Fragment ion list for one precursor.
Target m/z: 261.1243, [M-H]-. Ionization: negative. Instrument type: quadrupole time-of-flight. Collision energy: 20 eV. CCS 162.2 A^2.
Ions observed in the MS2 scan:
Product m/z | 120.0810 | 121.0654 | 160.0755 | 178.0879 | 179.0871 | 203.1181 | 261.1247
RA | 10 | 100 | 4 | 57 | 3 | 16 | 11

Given [M-H]-, one obtains M = 261.1243 + 1.0073 = 262.1316 Da.
Accurate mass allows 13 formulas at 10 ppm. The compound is C14H18N2O3 (-0.6 ppm, 7 rings plus double bonds).
Can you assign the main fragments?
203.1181 C12H15N2O-, loss of C2H2O2
178.0879 C10H12NO2-, loss of C4H5NO
160.0755 C10H10NO-, loss of C4H7NO2
121.0654 C8H9O-, loss of C6H8N2O2
120.0810 C8H10N-, loss of C6H7NO3
The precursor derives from 2-(2,6-dimethylphenoxy)-N-(5-oxopyrrolidin-3-yl)acetamide (C14H18N2O3), SMILES Cc1cccc(C)c1OCC(=O)NC1CNC(=O)C1.
